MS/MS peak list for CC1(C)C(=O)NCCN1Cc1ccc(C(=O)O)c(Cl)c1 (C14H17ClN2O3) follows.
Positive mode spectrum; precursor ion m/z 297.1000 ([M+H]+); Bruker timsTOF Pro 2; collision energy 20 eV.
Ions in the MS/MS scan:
{269.1066 : 100% "C13H18ClN2O2+"; 226.0639 : 17% "C11H13ClNO2+"; 297.1005 : 13% "C14H18ClN2O3+"; 169.0062 : 7% "C8H6ClO2+"}
